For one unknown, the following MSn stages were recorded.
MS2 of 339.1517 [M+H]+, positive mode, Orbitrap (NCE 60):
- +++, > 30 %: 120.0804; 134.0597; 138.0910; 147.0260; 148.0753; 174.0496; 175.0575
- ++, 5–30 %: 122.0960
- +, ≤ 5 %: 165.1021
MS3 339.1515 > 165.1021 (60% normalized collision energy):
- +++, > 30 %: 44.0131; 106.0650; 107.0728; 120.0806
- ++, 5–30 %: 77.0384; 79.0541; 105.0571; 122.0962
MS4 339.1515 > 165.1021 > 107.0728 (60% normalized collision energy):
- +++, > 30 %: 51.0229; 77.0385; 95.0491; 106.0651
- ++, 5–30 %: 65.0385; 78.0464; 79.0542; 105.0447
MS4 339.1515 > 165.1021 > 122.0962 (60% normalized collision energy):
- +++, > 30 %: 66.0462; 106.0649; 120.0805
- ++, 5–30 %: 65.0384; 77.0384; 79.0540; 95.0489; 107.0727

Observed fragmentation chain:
C20H23N2OS+ -(C11H10S)-> C9H13N2O+ -(C2H4NO)-> C7H9N+
C20H23N2OS+ -(C11H10S)-> C9H13N2O+ -(CHNO)-> C8H12N+
What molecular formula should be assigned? C20H22N2OS
Connectivity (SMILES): c1(N(C)C)cccc(C(=O)NC(C)Cc2csc3ccccc23)c1
Annotated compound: N-[1-(1-Benzothiophen-3-yl)propan-2-yl]-3-(dimethylamino)benzamide
